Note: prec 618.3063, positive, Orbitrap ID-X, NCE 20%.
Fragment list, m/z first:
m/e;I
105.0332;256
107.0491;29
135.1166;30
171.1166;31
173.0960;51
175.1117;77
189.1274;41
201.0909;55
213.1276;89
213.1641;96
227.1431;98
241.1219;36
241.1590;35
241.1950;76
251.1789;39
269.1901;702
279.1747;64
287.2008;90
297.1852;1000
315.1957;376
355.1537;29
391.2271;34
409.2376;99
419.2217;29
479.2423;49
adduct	[M+NH4]+
formula	C36H40O8
groups	ester; ketone; benzene ring
smiles	CC(=O)OC12CC(C)C(OC(=O)c3ccccc3)C1C=C(C)C(OC(=O)c1ccccc1)CC(=O)C(C)(C)C=CC(C)C2=O
